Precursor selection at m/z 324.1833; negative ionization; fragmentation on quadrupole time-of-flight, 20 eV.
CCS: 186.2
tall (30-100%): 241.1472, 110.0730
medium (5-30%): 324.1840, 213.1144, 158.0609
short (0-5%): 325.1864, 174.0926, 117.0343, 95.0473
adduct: [M-H]-
formula: C18H23N5O
fragments: 241.1472 C14H17N4-; 213.1144 C12H13N4-; 174.0926 C11H12NO-; 158.0609 C10H8NO-; 110.0730 C5H8N3-
name: N-cyclopropyl-2-{3-ethyl-5H,6H,7H,8H-[1,2,4]triazolo[4,3-a]pyrazin-7-yl}-2-phenylacetamide
smiles: CCc1nnc2n1CCN(C(C(=O)NC1CC1)c1ccccc1)C2
